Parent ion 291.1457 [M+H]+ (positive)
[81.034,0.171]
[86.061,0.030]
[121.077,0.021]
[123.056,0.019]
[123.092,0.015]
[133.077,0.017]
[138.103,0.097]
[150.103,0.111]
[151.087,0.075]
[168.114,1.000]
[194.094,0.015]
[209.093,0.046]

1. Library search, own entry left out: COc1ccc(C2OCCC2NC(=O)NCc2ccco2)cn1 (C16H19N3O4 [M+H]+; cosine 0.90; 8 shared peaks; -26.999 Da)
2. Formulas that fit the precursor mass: C14H18N4O3 (+1.8 ppm), C12H23N2O4P (-3.9 ppm), C13H23ClN2O3 (-4.5 ppm), C8H20F2N4O5 (-6.0 ppm), C9H18F4N4O2 (+6.3 ppm); 18 CHNOPSFCl formulas within 10 ppm
3. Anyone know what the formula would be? C14H18N4O3
4. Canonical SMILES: Cn1cc(C2OCCC2NC(=O)NCc2ccco2)cn1
5. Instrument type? Bruker timsTOF Pro 2
6. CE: 20 eV
7. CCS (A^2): 246.4
